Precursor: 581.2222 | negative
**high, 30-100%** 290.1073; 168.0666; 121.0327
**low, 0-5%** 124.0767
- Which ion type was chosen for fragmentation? [2M-H]-
- Which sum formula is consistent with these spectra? C12H21NO5S
- What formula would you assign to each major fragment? 290.1073 C12H20NO5S-, 168.0666 C8H10NO3-, 121.0327 C4H9O2S-
- Annotated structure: CC(C)CS(=O)(=O)CCC(=O)N1CCC(C(=O)O)C1
- What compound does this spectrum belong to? 1-[3-(2-methylpropanesulfonyl)propanoyl]pyrrolidine-3-carboxylic acid
- Instrument: Bruker timsTOF Pro 2
- Collision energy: 40 eV
- CCS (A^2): 230.7
